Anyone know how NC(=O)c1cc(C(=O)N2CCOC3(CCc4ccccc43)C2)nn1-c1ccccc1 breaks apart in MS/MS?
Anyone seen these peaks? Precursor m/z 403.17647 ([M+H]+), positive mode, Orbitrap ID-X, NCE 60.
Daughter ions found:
<5%: m/z 142.05252	155.06027	158.09651	200.08221
5-30%: m/z 44.04939	116.04933	143.06034	145.06477	171.05554	189.06602	213.07761	214.06169
>30%: m/z 128.06195	129.06976	232.07214
